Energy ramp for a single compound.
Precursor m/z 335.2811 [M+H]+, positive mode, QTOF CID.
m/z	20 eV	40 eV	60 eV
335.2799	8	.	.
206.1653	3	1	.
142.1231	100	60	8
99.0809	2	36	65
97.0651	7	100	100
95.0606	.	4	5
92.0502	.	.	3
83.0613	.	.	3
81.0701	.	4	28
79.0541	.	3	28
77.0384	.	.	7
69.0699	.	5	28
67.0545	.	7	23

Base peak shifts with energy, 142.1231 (C8H16NO+) first, then 97.0651 (C6H9O+) at the top of the ramp.
{"formula": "C19H34N4O", "name": "{[(2R,3S)-1-ethyl-2-(1-methyl-1H-pyrazol-4-yl)piperidin-3-yl]methyl}(methyl)[(oxan-4-yl)methyl]amine", "smiles": "CCN1CCCC(CN(C)CC2CCOCC2)C1c1cnn(C)c1"}
